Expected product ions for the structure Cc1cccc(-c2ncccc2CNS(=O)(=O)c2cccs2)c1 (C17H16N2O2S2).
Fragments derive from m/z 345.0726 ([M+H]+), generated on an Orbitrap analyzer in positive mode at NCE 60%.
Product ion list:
# s, above 30% of base peak
167.0725,182.0959
# m, 5-30%
180.0803,181.0881,183.0912,197.1069
